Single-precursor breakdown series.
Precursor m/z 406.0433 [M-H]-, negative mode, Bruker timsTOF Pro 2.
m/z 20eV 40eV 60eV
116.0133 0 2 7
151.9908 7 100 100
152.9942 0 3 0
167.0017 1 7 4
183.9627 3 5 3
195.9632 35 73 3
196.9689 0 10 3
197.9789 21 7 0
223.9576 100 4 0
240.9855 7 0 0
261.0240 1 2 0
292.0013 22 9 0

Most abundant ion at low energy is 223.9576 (C9H3ClNO2S-); at high energy it is 151.9908 (C7H3ClNO-).
1. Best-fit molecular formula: C18H15ClFN3O3S
2. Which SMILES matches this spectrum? NC(=O)CCN(C(=O)CSc1nc2cc(Cl)ccc2o1)c1ccc(F)cc1
